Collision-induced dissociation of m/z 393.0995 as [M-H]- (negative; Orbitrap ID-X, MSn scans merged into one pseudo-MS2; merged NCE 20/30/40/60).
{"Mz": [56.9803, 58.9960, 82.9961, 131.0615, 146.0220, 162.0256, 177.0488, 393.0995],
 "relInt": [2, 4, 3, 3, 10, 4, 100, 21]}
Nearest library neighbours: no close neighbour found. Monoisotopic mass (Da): 394.1075. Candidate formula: C18H17F3N4OS. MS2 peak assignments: 177.0488 C9H9N2S-, 162.0256 C8H6N2S-, 146.0220 C6H3F3N-. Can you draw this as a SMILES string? c1cc(C(F)(F)F)ncc1C(=O)NCCn1nc(C)c(-c2ccsc2)c1C.
